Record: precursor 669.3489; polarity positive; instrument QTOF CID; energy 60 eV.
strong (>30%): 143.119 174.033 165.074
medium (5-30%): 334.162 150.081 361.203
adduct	[2M+H]+
neutral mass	334.1715
formula	C18H26N2O2S
precursor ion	C36H53N4O4S2+
fragments	165.074 C10H13S+, 143.119 C7H15N2O+
smiles	c1cccc(SC(C(=O)N2CCCN(C(C)=O)CC2)C(C)C)c1
